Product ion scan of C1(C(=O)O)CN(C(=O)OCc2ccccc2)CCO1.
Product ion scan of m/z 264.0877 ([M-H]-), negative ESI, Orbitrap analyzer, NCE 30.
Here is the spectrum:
41.0028 (18, C2HO-), 43.0184 (39, C2H3O-), 107.0498 (100, C7H7O-), 151.0397 (2), 264.0876 (39, C13H14NO5-)
